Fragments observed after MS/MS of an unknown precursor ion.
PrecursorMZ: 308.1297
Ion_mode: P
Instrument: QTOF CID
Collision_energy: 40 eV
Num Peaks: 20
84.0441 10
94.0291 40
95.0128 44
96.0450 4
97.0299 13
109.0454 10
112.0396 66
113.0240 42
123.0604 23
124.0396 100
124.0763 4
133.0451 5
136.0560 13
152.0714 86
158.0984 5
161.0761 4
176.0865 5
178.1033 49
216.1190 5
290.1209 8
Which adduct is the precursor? [M+H]+. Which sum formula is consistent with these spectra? C16H18FNO4. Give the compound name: 2-[2-(4-fluorophenyl)-6-methylmorpholine-4-carbonyl]cyclopropane-1-carboxylic acid. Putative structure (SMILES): CC1CN(C(=O)C2CC2C(=O)O)CC(c2ccc(F)cc2)O1.
